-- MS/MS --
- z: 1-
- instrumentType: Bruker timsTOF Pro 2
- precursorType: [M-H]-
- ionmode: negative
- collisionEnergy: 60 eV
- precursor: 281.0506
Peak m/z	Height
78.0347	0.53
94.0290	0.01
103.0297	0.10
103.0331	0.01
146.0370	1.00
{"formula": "C14H10N4OS", "smiles": "O=C(Nc1nc(-c2ccccc2)ns1)c1ccncc1", "name": "N-(3-phenyl-1,2,4-thiadiazol-5-yl)pyridine-4-carboxamide"}
